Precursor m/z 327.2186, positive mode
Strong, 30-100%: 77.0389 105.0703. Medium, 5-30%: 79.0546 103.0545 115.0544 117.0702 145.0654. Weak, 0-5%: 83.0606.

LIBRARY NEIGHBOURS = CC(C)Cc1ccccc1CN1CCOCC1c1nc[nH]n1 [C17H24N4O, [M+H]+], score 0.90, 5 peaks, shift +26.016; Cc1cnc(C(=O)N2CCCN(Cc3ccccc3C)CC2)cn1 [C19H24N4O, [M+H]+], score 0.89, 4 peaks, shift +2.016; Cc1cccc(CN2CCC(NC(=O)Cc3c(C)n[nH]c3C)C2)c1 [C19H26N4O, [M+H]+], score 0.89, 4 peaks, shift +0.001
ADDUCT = [M+H]+
CANDIDATE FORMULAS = C19H26N4O (+2.0 ppm), C19H34S2 (+3.5 ppm), C14H26F4N4 (+6.0 ppm); 20 CHNOPSFCl formulas within 10 ppm
FORMULA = C19H26N4O
DIAGNOSTIC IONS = 77.0389 = phenyl
SMILES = C1(N(CC(=O)Nc2c(C)nn(C)c2C)Cc2ccc(C)cc2)CC1
INSTRUMENT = Bruker timsTOF Pro 2
COLLISION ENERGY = 60 eV
CCS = 179.7
